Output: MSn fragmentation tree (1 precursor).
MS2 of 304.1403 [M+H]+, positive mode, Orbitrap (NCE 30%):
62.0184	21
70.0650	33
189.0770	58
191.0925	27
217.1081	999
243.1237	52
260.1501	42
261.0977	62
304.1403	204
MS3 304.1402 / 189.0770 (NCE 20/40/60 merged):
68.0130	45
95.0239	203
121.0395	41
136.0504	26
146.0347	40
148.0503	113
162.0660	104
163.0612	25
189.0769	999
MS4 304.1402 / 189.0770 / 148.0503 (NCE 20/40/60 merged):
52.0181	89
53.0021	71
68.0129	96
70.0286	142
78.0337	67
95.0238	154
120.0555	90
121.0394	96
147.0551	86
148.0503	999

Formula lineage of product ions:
C14H18N5O3+, minus C5H9NO2 gives C9H9N4O+, minus C2H3N gives C7H6N3O+
1. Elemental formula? C14H17N5O3
2. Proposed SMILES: C1CN(c2ncc3c(=O)c(C(=O)O)cn(CC)c3n2)CCN1
3. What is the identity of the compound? pipemidic acid
